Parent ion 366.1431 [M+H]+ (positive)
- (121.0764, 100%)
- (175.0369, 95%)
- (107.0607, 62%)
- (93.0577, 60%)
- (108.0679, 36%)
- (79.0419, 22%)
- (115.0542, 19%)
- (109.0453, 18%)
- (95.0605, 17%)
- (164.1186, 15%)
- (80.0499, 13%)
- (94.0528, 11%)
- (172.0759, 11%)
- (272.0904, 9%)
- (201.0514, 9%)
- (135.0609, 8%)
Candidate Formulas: C13H24FN5O2S2 (+0.8 ppm), C18H18F3N3O2 (+2.0 ppm), C14H25Cl2N5O2 (-7.4 ppm), C16H26F2NO2PS (-8.7 ppm); 90 CHNOPSFCl formulas within 10 ppm
Formula: C18H18F3N3O2
Fragments: 175.0369 C8H6F3O+, 164.1186 C9H14N3+, 121.0764 C7H9N2+, 108.0679 C6H8N2+, 107.0607 C6H7N2+, 95.0605 C5H7N2+, 93.0577 C6H7N+, 79.0419 C5H5N+
Groups: amide; benzene ring; pyridine; piperazine; trifluoromethyl
Smiles: O=C(Cc1ccc(OC(F)(F)F)cc1)N1CCN(c2ccncc2)CC1
Instrument: Bruker timsTOF Pro 2
Collision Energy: 60 eV
Ccs: 176.3
